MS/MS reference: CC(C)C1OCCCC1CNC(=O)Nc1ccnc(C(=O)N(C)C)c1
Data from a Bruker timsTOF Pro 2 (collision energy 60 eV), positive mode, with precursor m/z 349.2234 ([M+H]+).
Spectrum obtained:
INTENSE (over 30%): m/z 93.0452 [C5H5N2+]
MODERATE (5 to 30%): m/z 119.0246 [C6H3N2O+]	121.0402 [C6H5N2O+]
FAINT (up to 5%): m/z 66.0339 [C4H4N+]	147.0195 [C7H3N2O2+]	166.0980 [C8H12N3O+]
Collision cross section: 190.4
